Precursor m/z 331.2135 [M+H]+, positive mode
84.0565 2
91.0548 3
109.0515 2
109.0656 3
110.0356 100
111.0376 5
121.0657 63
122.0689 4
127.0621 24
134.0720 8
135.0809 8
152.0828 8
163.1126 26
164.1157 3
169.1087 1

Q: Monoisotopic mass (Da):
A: 330.2056
Q: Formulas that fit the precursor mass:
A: C11H26N10S (-0.1 ppm), C18H26N4O2 (+2.0 ppm), C13H26F4N4O (+5.9 ppm), C17H30O6 (+6.0 ppm); 19 CHNOPSFCl formulas within 10 ppm
Q: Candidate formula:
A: C18H26N4O2
Q: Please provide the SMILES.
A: COc1ccc(CC(C)(C)NC(=O)c2cnn(C(C)C)c2N)cc1
Q: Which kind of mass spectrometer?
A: Bruker timsTOF Pro 2
Q: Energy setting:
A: 40 eV
Q: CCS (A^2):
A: 186.4
